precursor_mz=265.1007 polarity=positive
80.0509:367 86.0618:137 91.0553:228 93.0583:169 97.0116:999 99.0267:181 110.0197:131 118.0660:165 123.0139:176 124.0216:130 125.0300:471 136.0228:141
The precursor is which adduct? [M+H]+
Composition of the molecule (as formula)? C13H16N2O2S
Give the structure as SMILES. N#CCCCC(=O)N1CCOC(c2cccs2)C1
Compound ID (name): 5-oxo-5-[2-(thiophen-2-yl)morpholin-4-yl]pentanenitrile
Which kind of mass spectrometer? Bruker timsTOF Pro 2
Collision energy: 60 eV
Collision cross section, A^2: 158.2
